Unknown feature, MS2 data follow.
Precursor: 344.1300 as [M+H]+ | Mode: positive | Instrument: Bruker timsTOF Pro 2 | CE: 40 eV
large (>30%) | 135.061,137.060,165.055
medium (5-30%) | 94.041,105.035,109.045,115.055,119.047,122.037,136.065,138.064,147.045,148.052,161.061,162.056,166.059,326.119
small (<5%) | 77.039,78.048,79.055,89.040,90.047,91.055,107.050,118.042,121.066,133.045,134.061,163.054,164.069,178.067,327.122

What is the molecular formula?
C19H18FNO4
Elucidated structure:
COc1cc(CNC(=O)C2(c3ccc(F)cc3)CC2)ccc1C(=O)O
